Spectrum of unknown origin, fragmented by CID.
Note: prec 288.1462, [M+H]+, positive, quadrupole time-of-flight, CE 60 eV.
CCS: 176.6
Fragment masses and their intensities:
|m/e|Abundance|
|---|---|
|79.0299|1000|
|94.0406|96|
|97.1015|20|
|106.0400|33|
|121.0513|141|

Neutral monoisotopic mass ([M+H]+): 288.1462 - 1.0073 = 287.1389 Da
18 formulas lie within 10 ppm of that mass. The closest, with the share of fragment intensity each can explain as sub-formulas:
C11H18FN5O3 -1.5 ppm, 100%
C14H17N5O2 +2.4 ppm, 100%
C12H22N3O3P -3.3 ppm, 100%
C9H18ClN9 +5.4 ppm, 100%
Explained-intensity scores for C14H17N5O2 and C9H18ClN9 are indistinguishable; the molecular formula is C14H17N5O2 (+2.4 ppm, RDBE 9).
How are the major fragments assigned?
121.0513 C5H5N4+, loss of C9H13NO2
106.0400 C5H4N3+, loss of C9H14N2O2
79.0299 C4H3N2+, loss of C10H15N3O2
Bond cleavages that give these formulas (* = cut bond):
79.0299 *c1cnccn1
So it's N(CC1(C)CCCC1)C(=O)c1nc(-c2cnccn2)no1, which fits C14H17N5O2.
